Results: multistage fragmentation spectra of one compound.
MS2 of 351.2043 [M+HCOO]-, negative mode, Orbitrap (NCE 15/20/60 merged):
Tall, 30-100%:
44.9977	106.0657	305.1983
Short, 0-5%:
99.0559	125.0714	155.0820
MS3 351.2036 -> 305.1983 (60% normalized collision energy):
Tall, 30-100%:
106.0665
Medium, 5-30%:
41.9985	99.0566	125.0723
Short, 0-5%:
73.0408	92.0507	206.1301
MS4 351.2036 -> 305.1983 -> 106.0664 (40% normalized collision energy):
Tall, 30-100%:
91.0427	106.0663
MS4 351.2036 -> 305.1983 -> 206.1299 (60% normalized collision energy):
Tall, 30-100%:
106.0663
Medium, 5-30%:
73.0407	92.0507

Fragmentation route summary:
C17H27N4O4- -(CH2O2)-> C16H25N4O2- -(C9H17N3O2)-> C7H8N-
C17H27N4O4- -(CH2O2)-> C16H25N4O2- -(C5H9NO)-> C11H16N3O-
- Neutral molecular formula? C16H26N4O2
- Any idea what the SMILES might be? CC(C)C(N)C(=O)NCC(=O)NCCN(C)c1ccccc1
